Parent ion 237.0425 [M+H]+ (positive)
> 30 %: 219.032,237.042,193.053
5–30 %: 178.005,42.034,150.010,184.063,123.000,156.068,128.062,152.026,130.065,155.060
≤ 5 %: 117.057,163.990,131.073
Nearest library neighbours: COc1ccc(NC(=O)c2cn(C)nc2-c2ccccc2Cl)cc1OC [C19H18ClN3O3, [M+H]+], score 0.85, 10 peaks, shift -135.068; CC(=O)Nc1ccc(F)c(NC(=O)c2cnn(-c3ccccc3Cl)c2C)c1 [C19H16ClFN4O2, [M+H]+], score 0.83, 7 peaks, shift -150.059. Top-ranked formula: C11H9ClN2O2. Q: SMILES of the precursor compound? c1cccc(-c2nn(C)cc2C(=O)O)c1Cl. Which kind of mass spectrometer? Orbitrap ID-X, MSn scans merged into one pseudo-MS2. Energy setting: stepped or merged NCE 20/30/40/60.
